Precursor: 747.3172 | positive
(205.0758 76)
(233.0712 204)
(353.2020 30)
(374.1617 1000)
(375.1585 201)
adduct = [2M+H]+
formula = C21H19N5O2
fragments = 374.1617 C21H20N5O2+; 233.0712 C15H9N2O+; 205.0758 C14H9N2+
rdbe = 15
name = 7-[2-(pyridin-3-yl)quinoline-4-carbonyl]-octahydroimidazo[1,5-a]pyrazin-3-one
smiles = O=C(c1cc(-c2cccnc2)nc2ccccc12)N1CCN2C(=O)NCC2C1
instrument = Bruker timsTOF Pro 2
collision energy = 60 eV
ccs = 264.5
